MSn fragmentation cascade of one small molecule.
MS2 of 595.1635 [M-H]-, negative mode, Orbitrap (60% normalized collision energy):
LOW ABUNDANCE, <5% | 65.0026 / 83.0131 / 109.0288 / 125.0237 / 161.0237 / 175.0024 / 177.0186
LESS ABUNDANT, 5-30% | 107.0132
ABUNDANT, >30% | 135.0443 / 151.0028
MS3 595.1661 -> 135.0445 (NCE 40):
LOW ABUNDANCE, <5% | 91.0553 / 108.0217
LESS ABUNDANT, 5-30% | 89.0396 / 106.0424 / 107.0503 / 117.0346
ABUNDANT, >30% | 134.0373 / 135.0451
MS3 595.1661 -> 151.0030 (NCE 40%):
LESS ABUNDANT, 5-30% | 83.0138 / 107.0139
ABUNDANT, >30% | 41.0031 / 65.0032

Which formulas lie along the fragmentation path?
C27H31O15- -(C19H24O13)-> C8H7O2-
C27H31O15- -(C20H28O11)-> C7H3O4-
- State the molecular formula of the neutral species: C27H32O15
- Natural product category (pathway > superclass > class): Shikimates and Phenylpropanoids; Flavonoids; Flavanones
- SMILES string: CC1OC(OC2C(Oc3cc(O)c4c(c3)OC(c3ccc(O)c(O)c3)CC4=O)OC(CO)C(O)C2O)C(O)C(O)C1O
- So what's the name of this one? Neoeriocitrin
- Isolated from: Citrus maxima, Citrus trifoliata and 6 more
